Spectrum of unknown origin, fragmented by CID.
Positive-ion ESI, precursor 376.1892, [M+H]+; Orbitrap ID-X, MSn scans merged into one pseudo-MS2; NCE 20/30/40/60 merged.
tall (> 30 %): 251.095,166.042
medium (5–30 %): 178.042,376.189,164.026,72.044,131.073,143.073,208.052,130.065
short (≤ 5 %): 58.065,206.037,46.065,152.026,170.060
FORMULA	C19H26ClN5O
SMILES	CC(C)Cn1ncnc1CN1CC(CC(=O)N(C)C)c2cc(Cl)ccc21
